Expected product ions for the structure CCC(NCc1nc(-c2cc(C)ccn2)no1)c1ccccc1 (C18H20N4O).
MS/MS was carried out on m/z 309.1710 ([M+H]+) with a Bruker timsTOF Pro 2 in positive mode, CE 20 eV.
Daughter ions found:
91.055	14 <C7H7+>;
91.059	3;
119.085	37 <C9H11+>;
162.067	9 <C8H8N3O+>;
191.093	100 <C9H11N4O+>
Collision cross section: 170.6
